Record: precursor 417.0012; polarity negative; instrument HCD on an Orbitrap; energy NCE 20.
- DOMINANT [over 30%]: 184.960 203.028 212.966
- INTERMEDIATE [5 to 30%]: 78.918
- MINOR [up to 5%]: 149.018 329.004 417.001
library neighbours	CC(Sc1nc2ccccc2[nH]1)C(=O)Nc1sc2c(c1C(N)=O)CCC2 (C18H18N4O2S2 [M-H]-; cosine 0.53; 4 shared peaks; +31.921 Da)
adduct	[M-H]-
neutral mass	418.0099
formula	C17H15BrN4O2S
precursor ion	C17H14BrN4O2S-
class	Organoheterocyclic compounds > Benzimidazoles
groups	amide; phenol; thioether; benzene ring; imidazole; aryl bromide
smiles	CC(Sc1nc2ccccc2[nH]1)C(=O)NN=Cc1cc(Br)ccc1O
name	KH7
